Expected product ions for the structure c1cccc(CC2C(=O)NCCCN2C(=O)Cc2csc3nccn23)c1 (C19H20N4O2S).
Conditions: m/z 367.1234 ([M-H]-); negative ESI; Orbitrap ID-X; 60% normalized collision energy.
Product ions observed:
tall	41.998 [CNO-] 97.994
medium	57.975 99.002 137.017 [C6H5N2S-] 162.997 [C7H3N2OS-]
short	65.014 107.050
